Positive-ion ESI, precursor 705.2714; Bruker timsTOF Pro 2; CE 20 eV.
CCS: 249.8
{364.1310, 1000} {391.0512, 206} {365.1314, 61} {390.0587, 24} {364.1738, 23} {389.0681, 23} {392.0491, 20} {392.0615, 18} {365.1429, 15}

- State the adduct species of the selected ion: [2M+Na]+
- Determine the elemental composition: C15H23N3O4S
